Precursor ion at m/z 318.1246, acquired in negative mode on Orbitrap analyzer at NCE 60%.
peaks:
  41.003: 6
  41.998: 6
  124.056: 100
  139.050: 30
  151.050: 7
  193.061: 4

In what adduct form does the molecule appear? [M-H]-. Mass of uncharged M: 319.1332. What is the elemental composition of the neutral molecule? C16H18FN3O3. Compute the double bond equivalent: 9. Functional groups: amide; benzene ring; pyrimidine; aryl fluoride. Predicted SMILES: Cc1ccc(NC(=O)CCc2c(C)[nH]c(=O)n(C)c2=O)cc1F.
